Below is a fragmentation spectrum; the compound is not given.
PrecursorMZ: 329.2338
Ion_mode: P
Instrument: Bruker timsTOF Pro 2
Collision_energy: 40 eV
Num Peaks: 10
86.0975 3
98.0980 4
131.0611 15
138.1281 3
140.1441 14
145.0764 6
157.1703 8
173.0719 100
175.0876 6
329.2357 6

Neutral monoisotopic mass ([M+H]+): 329.2338 - 1.0073 = 328.2265 Da
10 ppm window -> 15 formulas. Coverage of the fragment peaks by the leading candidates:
C11H30ClFN8 -0.2 ppm, 70%
C19H28N4O +0.6 ppm, 98%
C9H26F2N10O +1.9 ppm, 82%
C16H29FN4O2 -2.8 ppm, 18%
C12H25FN10 +5.3 ppm, 18%
Since C19H28N4O explains more fragment intensity than any rival, it was chosen (+0.6 ppm, RDBE 8).
Reading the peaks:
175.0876 C10H11N2O+, loss of C9H18N2
173.0719 C10H9N2O+, loss of C9H20N2
157.1703 C9H21N2+, loss of C10H8N2O
145.0764 C9H9N2+, loss of C10H20N2O
140.1441 C9H18N+, loss of C10H11N3O
131.0611 C8H7N2+, loss of C11H22N2O
98.0980 C6H12N+, loss of C13H17N3O
Spectrum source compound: CC(C)N1CCCC(CNC(=O)CCc2nc3ccccc3[nH]2)C1, C19H28N4O.
